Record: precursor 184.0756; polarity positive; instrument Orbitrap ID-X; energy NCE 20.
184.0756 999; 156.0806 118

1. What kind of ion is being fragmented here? [M+H-H2O]+
2. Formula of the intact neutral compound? C12H11NO2
3. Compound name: 2-quinolinepropanoic acid
4. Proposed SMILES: O=C(O)CCc1ccc2ccccc2n1
